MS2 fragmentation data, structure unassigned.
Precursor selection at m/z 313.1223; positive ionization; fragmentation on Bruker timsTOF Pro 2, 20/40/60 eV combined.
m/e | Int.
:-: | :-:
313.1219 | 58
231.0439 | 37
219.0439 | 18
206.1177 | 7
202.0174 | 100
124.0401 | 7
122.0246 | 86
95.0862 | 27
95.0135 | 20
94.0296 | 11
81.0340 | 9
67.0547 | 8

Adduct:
[M+H]+
Formula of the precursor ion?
C14H21N2O4S+
Which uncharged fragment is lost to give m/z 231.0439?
C6H10
What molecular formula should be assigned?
C14H20N2O4S
Unsaturation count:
6
Suggested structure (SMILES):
CS(=O)(=O)NCc1ccc(C(=O)NCC2CC=CCC2)o1
